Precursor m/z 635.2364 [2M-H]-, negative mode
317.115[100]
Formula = C16H18N2O5
Precursor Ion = C32H35N4O10-
Instrument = Bruker timsTOF Pro 2
Collision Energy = 20 eV
Ccs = 234.8
